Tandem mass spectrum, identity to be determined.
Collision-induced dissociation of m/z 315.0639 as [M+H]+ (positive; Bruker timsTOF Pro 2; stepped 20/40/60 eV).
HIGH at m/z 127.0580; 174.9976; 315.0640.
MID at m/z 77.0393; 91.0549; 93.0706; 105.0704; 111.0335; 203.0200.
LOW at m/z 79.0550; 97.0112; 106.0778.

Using [M+H]+, the arithmetic 315.0639 - 1.0073 gives 314.0566 Da for M.
formula_candidates=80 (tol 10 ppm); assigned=C13H15FN2O2S2; error=+2.3 ppm; rdbe=7
Proposed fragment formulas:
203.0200 C8H11O2S2+, loss of C5H5FN2
174.9976 C5H4FN2O2S+, loss of C8H12S
127.0580 C7H11S+, loss of C6H5FN2O2S
111.0335 C5H4FN2+, loss of C8H12O2S2
Give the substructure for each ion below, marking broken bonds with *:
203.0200 *S(=O)(=O)c1ccc(C(C)(C)C)s1
174.9976 *S(=O)(=O)Nc1ccncc1F
111.0335 *Nc1ccncc1F
Best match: CC(C)(C)c1ccc(S(=O)(=O)Nc2ccncc2F)s1 [C13H15FN2O2S2]
